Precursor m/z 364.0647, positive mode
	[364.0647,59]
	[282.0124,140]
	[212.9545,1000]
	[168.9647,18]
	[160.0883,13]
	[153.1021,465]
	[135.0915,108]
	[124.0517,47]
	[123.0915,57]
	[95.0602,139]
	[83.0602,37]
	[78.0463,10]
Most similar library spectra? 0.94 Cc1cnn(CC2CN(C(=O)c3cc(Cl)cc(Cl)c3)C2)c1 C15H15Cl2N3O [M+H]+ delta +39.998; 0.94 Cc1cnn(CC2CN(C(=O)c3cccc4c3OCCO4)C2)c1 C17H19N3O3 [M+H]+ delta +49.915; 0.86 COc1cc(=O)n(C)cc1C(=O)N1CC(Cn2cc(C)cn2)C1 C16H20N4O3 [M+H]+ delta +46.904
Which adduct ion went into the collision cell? [M+H]+
Formula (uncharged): C16H18BrN3O2
What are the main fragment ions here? 282.0124 C12H13BrNO2+; 212.9545 C8H6BrO2+; 135.0915 C8H11N2+; 123.0915 C7H11N2+; 95.0602 C5H7N2+; 83.0602 C4H7N2+
Compound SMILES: COc1ccc(Br)c(C(=O)N2CC(Cn3cc(C)cn3)C2)c1
Instrument: Orbitrap ID-X
CE: NCE 45
